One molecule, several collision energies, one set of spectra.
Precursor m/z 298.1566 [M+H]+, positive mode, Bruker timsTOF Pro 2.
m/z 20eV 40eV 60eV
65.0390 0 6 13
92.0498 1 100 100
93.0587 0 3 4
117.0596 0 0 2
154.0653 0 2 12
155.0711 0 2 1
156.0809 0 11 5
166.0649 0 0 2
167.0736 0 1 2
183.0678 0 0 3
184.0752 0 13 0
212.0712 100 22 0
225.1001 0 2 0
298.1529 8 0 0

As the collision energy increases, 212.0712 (C13H10NO2+) gives way to 92.0498 (C6H6N+) as the dominant ion.
Q: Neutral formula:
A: C17H19N3O2
Q: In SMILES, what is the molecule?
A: O(Cc1ccccn1)c1ccc(C(=O)N2CCC(N)C2)cc1
Q: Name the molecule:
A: 1-{4-[(pyridin-2-yl)methoxy]benzoyl}pyrrolidin-3-amine
